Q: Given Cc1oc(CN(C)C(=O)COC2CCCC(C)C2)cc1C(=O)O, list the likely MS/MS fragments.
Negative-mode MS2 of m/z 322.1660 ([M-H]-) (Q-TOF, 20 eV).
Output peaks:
322.166 : 74, 278.176 : 100, 224.129 : 25, 184.134 : 2, 127.027 : 4, 124.077 : 9
CCS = 194.3
